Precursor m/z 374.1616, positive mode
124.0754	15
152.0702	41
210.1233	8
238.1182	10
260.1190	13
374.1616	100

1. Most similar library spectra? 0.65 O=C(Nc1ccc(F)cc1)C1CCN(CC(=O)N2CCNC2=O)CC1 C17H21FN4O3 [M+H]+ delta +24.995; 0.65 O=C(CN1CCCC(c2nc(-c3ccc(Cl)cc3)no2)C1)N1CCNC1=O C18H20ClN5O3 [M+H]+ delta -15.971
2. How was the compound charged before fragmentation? [M+H]+
3. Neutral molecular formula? C18H20FN5O3
4. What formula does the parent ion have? C18H21FN5O3+
5. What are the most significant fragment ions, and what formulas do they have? 260.1190 C14H15FN3O+, 210.1233 C10H16N3O2+, 152.0702 C8H10NO2+, 124.0754 C7H10NO+
6. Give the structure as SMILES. O=C(CN1CCCC(c2nc(-c3ccc(F)cc3)no2)C1)N1CCNC1=O
7. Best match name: 1-(2-{3-[3-(4-fluorophenyl)-1,2,4-oxadiazol-5-yl]piperidin-1-yl}acetyl)imidazolidin-2-one
8. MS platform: Orbitrap ID-X
9. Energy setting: NCE 20
